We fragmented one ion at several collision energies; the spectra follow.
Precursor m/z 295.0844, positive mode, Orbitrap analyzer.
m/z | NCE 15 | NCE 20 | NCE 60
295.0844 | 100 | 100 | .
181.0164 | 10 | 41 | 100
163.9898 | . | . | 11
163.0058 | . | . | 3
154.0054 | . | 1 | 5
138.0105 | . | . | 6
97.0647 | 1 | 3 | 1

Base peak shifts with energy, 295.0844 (C14H16ClN2O3+) first, then 181.0164 (C8H6ClN2O+) at the top of the ramp.
Question: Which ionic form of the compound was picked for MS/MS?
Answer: [M+H]+
Question: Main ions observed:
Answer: 181.0164 C8H6ClN2O+; 163.9898 C8H3ClNO+
Question: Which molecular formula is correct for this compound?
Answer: C14H15ClN2O3
Question: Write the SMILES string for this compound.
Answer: O=c1c2ccc(Cl)cc2ncn1CC1(O)CCCOC1
